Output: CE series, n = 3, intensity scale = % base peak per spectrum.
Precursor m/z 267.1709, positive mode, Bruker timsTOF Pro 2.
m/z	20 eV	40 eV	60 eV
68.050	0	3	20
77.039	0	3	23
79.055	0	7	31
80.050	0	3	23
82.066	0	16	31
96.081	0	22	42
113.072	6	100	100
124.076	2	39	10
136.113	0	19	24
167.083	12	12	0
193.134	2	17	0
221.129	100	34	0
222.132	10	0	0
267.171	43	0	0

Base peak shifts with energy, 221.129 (C12H17N2O2+) first, then 113.072 (C5H9N2O+) at the top of the ramp.
Question: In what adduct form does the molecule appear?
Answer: [M+H]+
Question: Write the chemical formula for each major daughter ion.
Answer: 221.129 C12H17N2O2+, 193.134 C11H17N2O+, 167.083 C8H11N2O2+, 136.113 C9H14N+, 124.076 C7H10NO+, 113.072 C5H9N2O+, 96.081 C6H10N+, 82.066 C5H8N+
Question: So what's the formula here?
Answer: C14H22N2O3
Question: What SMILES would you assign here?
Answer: CCOC1CC(C(=O)N2CCC3(CNC(=O)C3)C2)C1
